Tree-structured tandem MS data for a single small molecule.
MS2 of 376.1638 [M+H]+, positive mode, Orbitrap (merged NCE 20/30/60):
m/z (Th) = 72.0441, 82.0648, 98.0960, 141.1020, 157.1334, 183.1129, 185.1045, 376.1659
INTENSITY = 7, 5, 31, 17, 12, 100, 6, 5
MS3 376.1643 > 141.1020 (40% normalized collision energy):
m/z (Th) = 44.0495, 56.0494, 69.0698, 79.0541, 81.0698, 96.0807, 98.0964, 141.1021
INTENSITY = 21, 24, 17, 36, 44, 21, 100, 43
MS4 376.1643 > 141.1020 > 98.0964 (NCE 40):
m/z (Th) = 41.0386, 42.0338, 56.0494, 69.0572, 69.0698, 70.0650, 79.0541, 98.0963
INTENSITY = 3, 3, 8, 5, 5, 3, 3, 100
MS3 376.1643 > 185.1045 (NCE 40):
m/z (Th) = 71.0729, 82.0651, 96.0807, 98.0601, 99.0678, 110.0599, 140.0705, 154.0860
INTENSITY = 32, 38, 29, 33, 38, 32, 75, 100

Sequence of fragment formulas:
C17H22F4N3O2+ -(C10H9F4NO)-> C7H13N2O+ -(CHNO)-> C6H12N+
formula: C17H21F4N3O2
smiles: CC(=O)NCC1CCN(C(=O)NCc2ccc(F)cc2C(F)(F)F)CC1
